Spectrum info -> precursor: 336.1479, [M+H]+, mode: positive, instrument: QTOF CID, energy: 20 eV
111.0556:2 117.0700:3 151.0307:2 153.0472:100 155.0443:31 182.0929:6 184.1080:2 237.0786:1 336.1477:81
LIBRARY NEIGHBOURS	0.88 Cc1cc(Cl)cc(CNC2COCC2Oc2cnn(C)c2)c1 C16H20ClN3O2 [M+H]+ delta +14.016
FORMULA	C17H22ClN3O2
NAME	(2R,6R)-4-[(2-chloro-6-ethylphenyl)methyl]-2-methyl-6-(5-methyl-1,3,4-oxadiazol-2-yl)morpholine
SMILES	CCc1cccc(Cl)c1CN1CC(C)OC(c2nnc(C)o2)C1
